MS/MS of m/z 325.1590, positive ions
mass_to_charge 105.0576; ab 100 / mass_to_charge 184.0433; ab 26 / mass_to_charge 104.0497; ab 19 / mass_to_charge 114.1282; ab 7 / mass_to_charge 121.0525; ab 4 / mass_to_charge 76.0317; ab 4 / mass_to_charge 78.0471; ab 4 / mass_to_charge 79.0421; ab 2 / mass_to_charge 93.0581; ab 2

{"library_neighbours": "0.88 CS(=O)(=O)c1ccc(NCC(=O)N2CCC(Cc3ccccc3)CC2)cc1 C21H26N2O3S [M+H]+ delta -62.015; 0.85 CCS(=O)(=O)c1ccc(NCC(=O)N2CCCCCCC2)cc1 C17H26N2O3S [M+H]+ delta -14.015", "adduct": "[M+H]+", "neutral_mass": "324.1508", "candidate_formulas": "C24H20O (+1.0 ppm), C16H24N2O3S (+3.0 ppm), C14H26F2N2S2 (+3.6 ppm); 39 CHNOPSFCl formulas within 10 ppm", "formula": "C16H24N2O3S", "smiles": "CC1CCCN(C(=O)CNc2ccc(S(C)(=O)=O)cc2)CC1", "instrument": "Bruker timsTOF Pro 2", "collision_energy": "60 eV"}
